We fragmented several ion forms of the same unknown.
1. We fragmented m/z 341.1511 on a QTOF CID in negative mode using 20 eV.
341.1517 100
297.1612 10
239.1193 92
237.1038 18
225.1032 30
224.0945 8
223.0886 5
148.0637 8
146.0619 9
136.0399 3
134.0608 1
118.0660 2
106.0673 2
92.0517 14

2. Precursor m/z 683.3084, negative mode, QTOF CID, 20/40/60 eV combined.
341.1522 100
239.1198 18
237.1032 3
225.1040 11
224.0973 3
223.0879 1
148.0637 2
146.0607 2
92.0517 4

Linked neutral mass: 342.1584 from 341.1511 as [M-H]-; 342.1578 from 683.3084 as [2M-H]-
Deduce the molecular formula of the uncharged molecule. C19H22N2O4
What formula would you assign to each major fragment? from the [2M-H]- precursor, 341.1522 C19H21N2O4-; 239.1198 C15H15N2O-; 225.1040 C14H13N2O-; 92.0517 C6H6N-
Can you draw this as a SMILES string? Cc1ncc(C(=O)O)cc1C(=O)N(Cc1ccccc1)CC(C)(C)O
